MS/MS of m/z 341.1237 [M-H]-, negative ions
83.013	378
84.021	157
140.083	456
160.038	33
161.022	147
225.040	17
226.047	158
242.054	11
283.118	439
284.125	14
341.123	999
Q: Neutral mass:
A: 342.1304
Q: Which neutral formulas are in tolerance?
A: C15H17F3N4O2 (+1.8 ppm), C13H22F3N2O3P (-3.0 ppm), C15H20F2N4OS (-4.7 ppm), C16H26Cl2F2O (-5.6 ppm), C20H17F3N2 (-10.0 ppm); 68 CHNOPSFCl formulas within 10 ppm
Q: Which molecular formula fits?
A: C15H17F3N4O2
Q: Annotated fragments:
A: 283.118 C13H14F3N4-, 160.038 C7H5F3N-, 140.083 C6H10N3O-, 84.021 C2H2N3O-
Q: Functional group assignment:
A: amide; benzene ring; trifluoromethyl
Q: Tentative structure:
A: CC(C)(C)n1ncn(CC(=O)Nc2ccc(C(F)(F)F)cc2)c1=O
Q: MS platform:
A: Bruker timsTOF Pro 2
Q: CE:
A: 20/40/60 eV combined
Q: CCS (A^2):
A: 180.3
